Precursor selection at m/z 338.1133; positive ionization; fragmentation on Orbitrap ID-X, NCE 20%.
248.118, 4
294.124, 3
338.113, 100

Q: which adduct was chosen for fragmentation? [M+H]+. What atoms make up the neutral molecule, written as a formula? C18H15N3O4. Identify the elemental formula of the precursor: C18H16N3O4+. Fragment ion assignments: 248.118 C16H14N3+. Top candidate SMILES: O=C(O)CC(Nc1nc(-c2ccccc2)nc2ccccc12)C(=O)O.
